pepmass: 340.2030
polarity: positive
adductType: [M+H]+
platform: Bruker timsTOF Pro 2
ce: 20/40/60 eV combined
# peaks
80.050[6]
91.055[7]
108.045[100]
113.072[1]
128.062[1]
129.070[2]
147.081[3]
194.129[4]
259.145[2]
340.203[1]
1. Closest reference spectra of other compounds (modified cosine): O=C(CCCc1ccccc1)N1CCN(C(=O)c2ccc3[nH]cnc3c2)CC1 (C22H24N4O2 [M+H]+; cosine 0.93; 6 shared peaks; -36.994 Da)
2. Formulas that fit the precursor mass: C20H25N3O2 (+3.1 ppm), C17H29N3O2S (-6.9 ppm), C17H26F5N (-8.3 ppm); 27 CHNOPSFCl formulas within 10 ppm
3. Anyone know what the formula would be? C20H25N3O2
4. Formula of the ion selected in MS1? C20H26N3O2+
5. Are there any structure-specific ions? 91.055 = benzyl/tropylium
6. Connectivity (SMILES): Cn1cccc1C(=O)N1CCN(C(=O)CCCc2ccccc2)CC1
